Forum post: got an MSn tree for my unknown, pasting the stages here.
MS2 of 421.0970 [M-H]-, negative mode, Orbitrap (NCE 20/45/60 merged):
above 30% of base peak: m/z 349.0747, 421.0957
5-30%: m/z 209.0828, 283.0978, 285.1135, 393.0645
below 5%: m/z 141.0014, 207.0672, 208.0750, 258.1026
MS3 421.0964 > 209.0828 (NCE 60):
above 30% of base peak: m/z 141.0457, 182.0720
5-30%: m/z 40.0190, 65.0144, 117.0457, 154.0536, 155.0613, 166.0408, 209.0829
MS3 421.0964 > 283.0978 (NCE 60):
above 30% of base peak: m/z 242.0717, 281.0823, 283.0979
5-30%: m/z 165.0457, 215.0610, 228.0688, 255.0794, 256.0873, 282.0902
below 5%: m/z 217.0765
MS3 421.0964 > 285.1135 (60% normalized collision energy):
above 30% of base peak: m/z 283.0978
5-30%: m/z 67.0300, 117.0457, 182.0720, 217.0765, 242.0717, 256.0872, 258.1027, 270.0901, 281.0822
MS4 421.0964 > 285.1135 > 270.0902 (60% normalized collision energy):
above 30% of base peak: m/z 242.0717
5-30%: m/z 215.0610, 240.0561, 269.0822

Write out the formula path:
C21H17N4O4S- -(C9H8O4S)-> C12H9N4-
FORMULA	C21H18N4O4S
SMILES	CCOC(=O)c1cnc2ccc(-c3cncc(NS(=O)(=O)c4ccccc4)c3)cn12
